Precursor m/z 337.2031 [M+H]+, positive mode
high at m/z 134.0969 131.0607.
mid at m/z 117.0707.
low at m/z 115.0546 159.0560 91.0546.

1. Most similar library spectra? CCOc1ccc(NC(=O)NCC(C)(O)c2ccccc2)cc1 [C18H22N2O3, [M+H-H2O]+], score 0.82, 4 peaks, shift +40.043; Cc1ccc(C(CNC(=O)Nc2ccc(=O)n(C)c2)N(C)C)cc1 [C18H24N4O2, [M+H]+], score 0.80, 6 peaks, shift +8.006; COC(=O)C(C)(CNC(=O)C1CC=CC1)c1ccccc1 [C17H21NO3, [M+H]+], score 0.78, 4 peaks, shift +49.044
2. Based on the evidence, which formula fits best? C20H24N4O
3. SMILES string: CC(NC(=O)Cc1ccc2cn[nH]c2c1)C(c1ccccc1)N(C)C
4. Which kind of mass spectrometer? Bruker timsTOF Pro 2
5. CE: 40 eV
6. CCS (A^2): 181.3
